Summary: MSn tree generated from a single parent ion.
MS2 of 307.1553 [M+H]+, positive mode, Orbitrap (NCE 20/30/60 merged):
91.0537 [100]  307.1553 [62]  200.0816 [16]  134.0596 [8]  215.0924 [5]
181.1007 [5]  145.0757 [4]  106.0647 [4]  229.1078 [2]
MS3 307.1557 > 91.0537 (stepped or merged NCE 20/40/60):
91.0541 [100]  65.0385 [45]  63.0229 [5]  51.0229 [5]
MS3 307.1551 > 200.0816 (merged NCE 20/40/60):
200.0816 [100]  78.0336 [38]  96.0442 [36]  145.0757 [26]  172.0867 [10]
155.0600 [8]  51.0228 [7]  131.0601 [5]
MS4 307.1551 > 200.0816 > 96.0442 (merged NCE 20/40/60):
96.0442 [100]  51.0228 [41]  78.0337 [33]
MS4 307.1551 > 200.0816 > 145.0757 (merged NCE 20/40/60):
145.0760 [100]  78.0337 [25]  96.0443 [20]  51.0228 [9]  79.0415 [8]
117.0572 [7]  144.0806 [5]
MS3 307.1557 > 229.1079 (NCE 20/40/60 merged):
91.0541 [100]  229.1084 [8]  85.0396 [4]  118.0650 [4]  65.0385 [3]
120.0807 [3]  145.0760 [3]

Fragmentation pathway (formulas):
C18H19N4O+ -(C11H12N4O)-> C7H7+
C18H19N4O+ -(C7H9N)-> C11H10N3O+ -(C2HNO)-> C9H9N2+
C18H19N4O+ -(C6H6)-> C12H13N4O+
Molecular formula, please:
C18H18N4O
Canonical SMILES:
Nc1cc(=O)nc(N(Cc2ccccc2)Cc2ccccc2)[nH]1
